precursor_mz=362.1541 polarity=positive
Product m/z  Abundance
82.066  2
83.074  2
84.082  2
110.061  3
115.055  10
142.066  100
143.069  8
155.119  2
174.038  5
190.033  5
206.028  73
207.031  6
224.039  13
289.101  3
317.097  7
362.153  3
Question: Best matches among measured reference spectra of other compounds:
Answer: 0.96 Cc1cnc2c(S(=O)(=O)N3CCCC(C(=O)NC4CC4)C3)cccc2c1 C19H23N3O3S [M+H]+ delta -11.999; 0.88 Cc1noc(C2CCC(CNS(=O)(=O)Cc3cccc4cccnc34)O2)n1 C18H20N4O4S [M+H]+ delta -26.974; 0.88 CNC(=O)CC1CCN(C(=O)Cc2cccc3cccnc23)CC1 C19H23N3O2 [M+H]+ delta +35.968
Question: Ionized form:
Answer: [M+H]+
Question: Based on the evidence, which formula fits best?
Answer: C18H23N3O3S
Question: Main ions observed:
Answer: 317.097 C16H17N2O3S+, 289.101 C15H17N2O2S+, 206.028 C10H8NO2S+, 190.033 C10H8NOS+, 142.066 C10H8N+
Question: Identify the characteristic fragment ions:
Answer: 84.082 = tetrahydropyridinium (piperidine type)
Question: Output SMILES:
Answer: Cc1cnc2c(S(=O)(=O)N3CCCC(C(=O)N(C)C)C3)cccc2c1
Question: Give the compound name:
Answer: N,N-dimethyl-1-[(3-methylquinolin-8-yl)sulfonyl]piperidine-3-carboxamide
Question: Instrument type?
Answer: Bruker timsTOF Pro 2
Question: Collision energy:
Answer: 40 eV
Question: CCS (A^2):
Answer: 178.8
